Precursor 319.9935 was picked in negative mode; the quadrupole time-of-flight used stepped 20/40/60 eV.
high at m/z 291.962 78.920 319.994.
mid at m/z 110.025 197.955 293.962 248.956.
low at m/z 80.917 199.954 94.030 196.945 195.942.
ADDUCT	[M-H]-
NEUTRAL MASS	321.0001
PRECURSOR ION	C14H11BrNO3-
FRAGMENTS	291.962 C12H7BrNO3-; 197.955 C7H5BrNO-; 110.025 C5H4NO2-; 78.920 Br-
NEUTRAL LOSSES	C2H4 (ethylene) to 291.962
DIAGNOSTIC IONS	78.920 = bromide
FORMULA	C14H12BrNO3
RDBE	9
GROUPS	amide; benzene ring; furan; aryl bromide
SMILES	N(C(=O)c1ccoc1)C1CCOc2c(Br)cccc21
NAME	N-(8-bromo-3,4-dihydro-2H-1-benzopyran-4-yl)furan-3-carboxamide
